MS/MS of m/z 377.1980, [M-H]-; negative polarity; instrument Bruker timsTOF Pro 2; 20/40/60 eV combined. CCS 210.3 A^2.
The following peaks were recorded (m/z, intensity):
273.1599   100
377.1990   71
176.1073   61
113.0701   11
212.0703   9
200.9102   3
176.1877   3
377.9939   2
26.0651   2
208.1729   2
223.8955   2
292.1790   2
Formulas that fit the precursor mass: C22H26N4O2 (-0.8 ppm), C11H29ClF2N8O2 (-4.6 ppm), C15H31N4O5P (+5.5 ppm), C16H30F4O5 (+6.2 ppm); 51 CHNOPSFCl formulas within 10 ppm. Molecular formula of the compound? C22H26N4O2. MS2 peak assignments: 176.1073 C11H14NO-. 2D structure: Cc1ccc(CCC(=O)NC(c2nc(-c3ccncc3)no2)C(C)C)c(C)c1.
